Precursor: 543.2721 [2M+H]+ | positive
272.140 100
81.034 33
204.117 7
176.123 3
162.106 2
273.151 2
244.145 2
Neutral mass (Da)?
271.1321
State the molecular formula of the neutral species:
C15H17N3O2
Fragment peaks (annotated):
272.140 C15H18N3O2+, 81.034 C5H5O+
Connectivity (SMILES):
O=C1C(NCc2ccco2)CCCN1c1cccnc1
MS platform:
Bruker timsTOF Pro 2
Energy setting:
20/40/60 eV combined
Collision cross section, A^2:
221.3
